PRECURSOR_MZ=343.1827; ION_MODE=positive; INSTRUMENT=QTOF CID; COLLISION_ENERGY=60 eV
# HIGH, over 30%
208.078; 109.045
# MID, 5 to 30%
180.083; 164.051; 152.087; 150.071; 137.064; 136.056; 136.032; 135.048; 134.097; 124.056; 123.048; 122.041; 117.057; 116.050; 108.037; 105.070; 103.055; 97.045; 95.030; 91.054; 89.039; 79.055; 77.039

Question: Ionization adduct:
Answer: [M+H]+
Question: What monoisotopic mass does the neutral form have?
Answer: 342.1744
Question: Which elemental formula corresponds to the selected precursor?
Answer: C20H24FN2O2+
Question: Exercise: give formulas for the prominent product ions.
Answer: 208.078 C11H11FNO2+, 180.083 C10H11FNO+, 164.051 C9H7FNO+, 137.064 C8H8FN+, 136.056 C8H7FN+, 124.056 C7H7FN+, 122.041 C7H5FN+, 109.045 C7H6F+
Question: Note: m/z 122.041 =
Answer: C7H5FN+
Question: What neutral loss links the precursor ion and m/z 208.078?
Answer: C9H13N
Question: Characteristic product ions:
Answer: 109.045 = fluorobenzyl; 77.039 = phenyl
Question: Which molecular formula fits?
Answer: C20H23FN2O2
Question: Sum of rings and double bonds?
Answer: 10
Question: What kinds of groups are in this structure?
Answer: amide, aniline nitrogen, benzene ring, morpholine, aryl fluoride
Question: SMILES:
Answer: c1ccc(C)c(C)c1N(C)C(=O)c1ccc(N2CCOCC2)c(F)c1
